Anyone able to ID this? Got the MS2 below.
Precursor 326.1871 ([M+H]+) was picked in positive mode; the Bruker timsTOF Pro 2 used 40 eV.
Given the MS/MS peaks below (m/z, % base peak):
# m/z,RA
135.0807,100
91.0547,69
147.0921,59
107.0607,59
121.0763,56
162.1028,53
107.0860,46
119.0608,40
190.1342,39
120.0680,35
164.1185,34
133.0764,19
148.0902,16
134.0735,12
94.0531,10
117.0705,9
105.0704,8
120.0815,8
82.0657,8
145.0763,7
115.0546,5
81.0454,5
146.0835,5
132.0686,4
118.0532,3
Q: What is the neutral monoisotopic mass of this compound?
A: 325.1790
Q: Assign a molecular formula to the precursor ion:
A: C19H24N3O2+
Q: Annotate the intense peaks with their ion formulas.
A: 147.0921 C9H11N2+, 135.0807 C9H11O+, 121.0763 C7H9N2+, 107.0607 C6H7N2+, 91.0547 C7H7+
Q: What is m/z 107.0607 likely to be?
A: C6H7N2+
Q: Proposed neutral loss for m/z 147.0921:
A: C10H13NO2
Q: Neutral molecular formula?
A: C19H23N3O2
Q: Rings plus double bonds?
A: 10
Q: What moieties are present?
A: amide, benzene ring, piperidine, pyrimidine
Q: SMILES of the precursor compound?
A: Cc1ccc(OC(C)C(=O)N2CCC(c3ccncn3)CC2)cc1
